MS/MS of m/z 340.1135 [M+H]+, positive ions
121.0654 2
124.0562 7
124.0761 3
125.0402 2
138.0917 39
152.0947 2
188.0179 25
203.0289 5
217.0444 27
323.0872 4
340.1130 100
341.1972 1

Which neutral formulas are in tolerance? C15H18FN3O3S (+2.8 ppm), C12H17ClF3N5O (-3.4 ppm), C9H19Cl2N9O (-8.1 ppm), C12H14FN7O4 (-8.6 ppm), C12H20ClF2N5S (-10.0 ppm); 75 CHNOPSFCl formulas within 10 ppm. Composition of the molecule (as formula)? C15H18FN3O3S. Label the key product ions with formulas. 323.0872 C15H16FN2O3S+, 217.0444 C8H10FN2O2S+, 188.0179 C7H7FNO2S+, 138.0917 C8H12NO+, 124.0562 C7H7FN+. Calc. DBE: 8. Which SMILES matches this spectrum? O=S(N)(=O)c1ccc(CNCc2noc3c2CCCC3)c(F)c1. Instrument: Bruker timsTOF Pro 2. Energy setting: 20 eV. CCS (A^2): 184.1.
